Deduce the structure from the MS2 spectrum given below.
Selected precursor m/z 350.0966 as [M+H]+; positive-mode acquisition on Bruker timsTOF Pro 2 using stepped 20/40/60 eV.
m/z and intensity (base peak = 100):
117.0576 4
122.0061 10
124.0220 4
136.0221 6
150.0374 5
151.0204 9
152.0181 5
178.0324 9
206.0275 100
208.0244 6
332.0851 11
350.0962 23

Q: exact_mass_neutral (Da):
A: 349.0885
Q: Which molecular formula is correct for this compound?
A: C19H15N3O2S
Q: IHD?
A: 14
Q: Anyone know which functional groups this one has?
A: amide; lactam; thioether; benzene ring; pyridine
Q: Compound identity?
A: 4-oxo-N-(quinolin-8-yl)-2,3,4,5-tetrahydro-1,5-benzothiazepine-7-carboxamide
Q: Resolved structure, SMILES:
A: c1c(C(=O)Nc2cccc3cccnc23)ccc2c1NC(=O)CCS2
